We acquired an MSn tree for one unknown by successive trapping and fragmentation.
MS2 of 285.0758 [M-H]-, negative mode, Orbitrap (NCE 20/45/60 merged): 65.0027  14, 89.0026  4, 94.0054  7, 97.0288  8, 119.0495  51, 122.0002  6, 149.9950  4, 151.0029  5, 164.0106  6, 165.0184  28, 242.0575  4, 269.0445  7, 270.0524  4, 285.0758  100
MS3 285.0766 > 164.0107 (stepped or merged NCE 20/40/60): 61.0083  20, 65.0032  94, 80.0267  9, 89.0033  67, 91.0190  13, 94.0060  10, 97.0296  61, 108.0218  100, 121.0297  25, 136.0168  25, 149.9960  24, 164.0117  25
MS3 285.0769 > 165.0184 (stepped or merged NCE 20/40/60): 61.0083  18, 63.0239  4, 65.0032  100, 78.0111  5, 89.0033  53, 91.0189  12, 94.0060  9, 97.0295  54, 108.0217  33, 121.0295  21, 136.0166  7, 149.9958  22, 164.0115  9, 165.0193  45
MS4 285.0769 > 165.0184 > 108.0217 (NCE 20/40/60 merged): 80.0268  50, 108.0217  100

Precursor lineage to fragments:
C16H13O5- -(C8H8O)-> C8H5O4- -(C2HO2)-> C6H4O2-
1. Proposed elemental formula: C16H14O5
2. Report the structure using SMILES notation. COc1cc(O)cc(O)c1C(=O)C=Cc1ccc(O)cc1
3. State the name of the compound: Helichrysetin
4. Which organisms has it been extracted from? Alpinia roxburghii, Alpinia blepharocalyx, Alpinia katsumadae, Alpinia hainanensis
